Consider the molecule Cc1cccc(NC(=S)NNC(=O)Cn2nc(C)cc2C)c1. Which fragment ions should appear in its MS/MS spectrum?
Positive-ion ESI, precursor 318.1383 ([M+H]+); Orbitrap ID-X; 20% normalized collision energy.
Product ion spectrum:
Abundant:
97.0759 / 169.1083 / 204.0590 / 211.0649 / 300.1281
Less abundant:
137.0708 / 171.0587 / 222.0697
